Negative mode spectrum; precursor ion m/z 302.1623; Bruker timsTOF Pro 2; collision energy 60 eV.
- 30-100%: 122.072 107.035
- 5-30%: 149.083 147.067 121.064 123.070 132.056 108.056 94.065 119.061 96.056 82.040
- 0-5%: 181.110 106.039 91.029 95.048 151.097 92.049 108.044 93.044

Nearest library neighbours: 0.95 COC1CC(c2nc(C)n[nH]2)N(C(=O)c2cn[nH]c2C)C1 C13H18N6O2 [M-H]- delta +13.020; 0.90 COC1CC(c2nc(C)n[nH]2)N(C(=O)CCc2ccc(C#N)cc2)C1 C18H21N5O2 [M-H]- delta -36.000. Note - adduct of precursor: [M-H]-. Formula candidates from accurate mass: C15H21N5O2 (+0.2 ppm), C15H29NOS2 (+1.7 ppm), C12H22FN5O3 (-3.6 ppm), C13H20F3N5 (+8.2 ppm); 14 CHNOPSFCl formulas within 10 ppm. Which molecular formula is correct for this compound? C15H21N5O2. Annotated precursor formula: C15H20N5O2-. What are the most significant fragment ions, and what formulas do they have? 149.083 C7H9N4-; 147.067 C7H7N4-; 132.056 C7H6N3-; 122.072 C6H8N3-; 107.035 C4H3N4-. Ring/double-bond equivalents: 8. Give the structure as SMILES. COC1CC(c2nc(C)n[nH]2)N(C(=O)c2[nH]c(C)cc2C)C1.
